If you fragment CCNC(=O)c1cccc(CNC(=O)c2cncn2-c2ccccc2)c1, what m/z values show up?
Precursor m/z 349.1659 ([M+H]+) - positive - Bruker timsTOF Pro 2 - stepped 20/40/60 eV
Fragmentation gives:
+++ (> 30 %):
91.0542 119.0494 171.0557 304.1085 349.1667
++ (5–30 %):
116.0496 143.0608 145.0766 204.0813 206.0969 232.0985
+ (≤ 5 %):
104.0496 118.0648 162.0915 165.0702 190.0658 192.0811 231.0919 233.1067 247.0874
